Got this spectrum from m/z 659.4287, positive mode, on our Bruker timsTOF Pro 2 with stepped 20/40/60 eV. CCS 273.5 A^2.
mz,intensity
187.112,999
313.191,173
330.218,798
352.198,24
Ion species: [2M+H]+. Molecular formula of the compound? C19H27N3O2. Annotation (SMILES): NC(=O)N1CCC(NC(=O)c2ccc(C3CCCCC3)cc2)CC1.
